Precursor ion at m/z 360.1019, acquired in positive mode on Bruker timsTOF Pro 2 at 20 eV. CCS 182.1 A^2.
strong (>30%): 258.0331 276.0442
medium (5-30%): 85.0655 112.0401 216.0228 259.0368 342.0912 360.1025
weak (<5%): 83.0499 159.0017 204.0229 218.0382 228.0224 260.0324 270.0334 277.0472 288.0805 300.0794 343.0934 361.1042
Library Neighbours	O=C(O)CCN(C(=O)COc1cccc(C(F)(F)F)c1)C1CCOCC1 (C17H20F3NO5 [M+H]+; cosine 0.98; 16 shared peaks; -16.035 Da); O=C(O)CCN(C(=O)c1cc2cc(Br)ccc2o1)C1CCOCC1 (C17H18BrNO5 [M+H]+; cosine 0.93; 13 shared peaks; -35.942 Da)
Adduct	[M+H]+
Formula	C16H19ClFNO5
Groups	carboxylic acid, amide, benzene ring, aryl fluoride, aryl chloride
Smiles	O=C(O)CCN(C(=O)COc1ccc(F)c(Cl)c1)C1CCOCC1
